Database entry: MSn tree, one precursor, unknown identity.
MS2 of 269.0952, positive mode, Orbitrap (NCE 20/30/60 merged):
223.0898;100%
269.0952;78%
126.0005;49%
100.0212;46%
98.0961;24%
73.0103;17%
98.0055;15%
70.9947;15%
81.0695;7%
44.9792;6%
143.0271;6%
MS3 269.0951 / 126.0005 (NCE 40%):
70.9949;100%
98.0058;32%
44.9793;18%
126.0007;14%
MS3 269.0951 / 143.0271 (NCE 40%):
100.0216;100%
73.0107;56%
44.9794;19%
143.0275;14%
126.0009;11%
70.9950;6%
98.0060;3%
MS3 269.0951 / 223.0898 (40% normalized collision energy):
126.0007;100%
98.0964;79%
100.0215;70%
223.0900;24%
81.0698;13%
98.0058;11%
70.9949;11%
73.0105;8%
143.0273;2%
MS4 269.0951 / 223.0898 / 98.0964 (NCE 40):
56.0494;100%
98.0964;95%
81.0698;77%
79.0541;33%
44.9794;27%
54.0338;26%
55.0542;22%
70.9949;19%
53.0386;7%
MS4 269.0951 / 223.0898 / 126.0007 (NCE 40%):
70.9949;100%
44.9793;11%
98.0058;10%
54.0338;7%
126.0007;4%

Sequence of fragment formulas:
C12H17N2O3S+, minus C7H13NO2 gives C5H4NOS+
C12H17N2O3S+, minus C7H10O2 gives C5H7N2OS+
C12H17N2O3S+, minus CH2O2 gives C11H15N2OS+, minus C5H3NOS gives C6H12N+
C12H17N2O3S+, minus CH2O2 gives C11H15N2OS+, minus C6H11N gives C5H4NOS+
Question: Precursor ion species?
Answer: [M+H]+
Question: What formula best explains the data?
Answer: C12H16N2O3S
Question: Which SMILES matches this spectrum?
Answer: Cc1ncsc1C(=O)NC1(C(=O)O)CCCCC1
Question: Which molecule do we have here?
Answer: 1-(4-methyl-1,3-thiazole-5-amido)cyclohexane-1-carboxylic acid
